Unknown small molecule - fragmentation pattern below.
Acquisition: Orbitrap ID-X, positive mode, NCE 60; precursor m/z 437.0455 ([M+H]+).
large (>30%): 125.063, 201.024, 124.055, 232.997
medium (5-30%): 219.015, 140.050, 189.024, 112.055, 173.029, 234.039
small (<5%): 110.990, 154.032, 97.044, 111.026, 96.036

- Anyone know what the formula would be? C19H17FN2O3S3
- Elucidated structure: CSc1cccc(NC(=O)c2sccc2S(=O)(=O)N(C)c2ccc(F)cc2)c1
